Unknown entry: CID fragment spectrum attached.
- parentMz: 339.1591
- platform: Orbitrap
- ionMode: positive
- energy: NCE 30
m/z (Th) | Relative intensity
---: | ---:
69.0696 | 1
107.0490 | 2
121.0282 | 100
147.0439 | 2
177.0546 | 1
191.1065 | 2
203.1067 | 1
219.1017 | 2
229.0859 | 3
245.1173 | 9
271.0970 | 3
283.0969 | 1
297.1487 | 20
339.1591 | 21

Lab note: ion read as [M+H]+, so M = 339.1591 - 1.0073 = 338.1518 Da.
Of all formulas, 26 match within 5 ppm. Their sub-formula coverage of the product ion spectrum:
C21H22O4 0.0 ppm, 100%
C15H23N4O3P +3.1 ppm, 97%
C14H19FN6O3 +4.6 ppm, 97%
Final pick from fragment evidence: C21H22O4, at 0.0 ppm, RDBE 11.
Working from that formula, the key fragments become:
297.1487 C19H21O3+, loss of C2H2O
271.0970 C16H15O4+, loss of isoprene (C5H8)
245.1173 C15H17O3+, loss of C6H6O
229.0859 C14H13O3+, loss of C7H10O
121.0282 C7H5O2+, loss of C14H18O2
We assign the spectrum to Licochalcone E, formula C21H22O4, SMILES C=C(C)C(C)c1cc(C=CC(=O)c2ccc(O)cc2)c(OC)cc1O.
How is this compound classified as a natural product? Shikimates and Phenylpropanoids; Flavonoids
Most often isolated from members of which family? Fabaceae
